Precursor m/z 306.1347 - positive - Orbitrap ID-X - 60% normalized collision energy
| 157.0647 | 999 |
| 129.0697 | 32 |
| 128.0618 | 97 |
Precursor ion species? [M+H]+
Give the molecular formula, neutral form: C17H15N5O
Structure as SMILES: Cc1cc(NCc2ccc(-c3ccoc3)cc2)n2ncnc2n1
